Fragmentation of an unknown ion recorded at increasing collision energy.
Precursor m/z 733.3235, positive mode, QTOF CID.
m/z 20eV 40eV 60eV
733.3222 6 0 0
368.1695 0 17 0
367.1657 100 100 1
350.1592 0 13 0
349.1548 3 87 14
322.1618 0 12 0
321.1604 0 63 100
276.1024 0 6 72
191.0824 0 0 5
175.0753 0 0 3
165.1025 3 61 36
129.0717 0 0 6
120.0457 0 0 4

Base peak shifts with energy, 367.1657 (C21H23N2O4+) first, then 321.1604 (C20H21N2O2+) at the top of the ramp.
So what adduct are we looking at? [2M+H]+. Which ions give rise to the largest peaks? 367.1657 C21H23N2O4+, 349.1548 C21H21N2O3+, 321.1604 C20H21N2O2+, 276.1024 C18H14NO2+, 165.1025 C9H13N2O+. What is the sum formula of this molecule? C21H22N2O4. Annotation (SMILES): CN(C)C(=O)c1cccc(NC(=O)CC2(C(=O)O)Cc3ccccc3C2)c1.
